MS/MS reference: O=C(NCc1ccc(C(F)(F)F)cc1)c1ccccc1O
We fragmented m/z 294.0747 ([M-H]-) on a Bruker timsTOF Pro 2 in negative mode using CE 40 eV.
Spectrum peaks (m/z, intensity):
strong [> 30 %] | 93.0340 [C6H5O-] 256.0570 [C15H8F2NO-] 216.0449
medium [5–30 %] | 121.0295 [C7H5O2-] 145.0274 [C7H4F3-] 276.0630 [C15H9F3NO-] 294.0728 [C15H11F3NO2-] 154.0476 [C8H6F2N-] 236.0517 [C15H7FNO-] 118.0287 [C7H4NO-] 92.0258 [C6H4O-]
weak [≤ 5 %] | 152.0322 [C8H4F2N-] 102.0338 [C7H4N-] 170.0223 133.0338 [C8H4FN-]
CCS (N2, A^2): 175.3
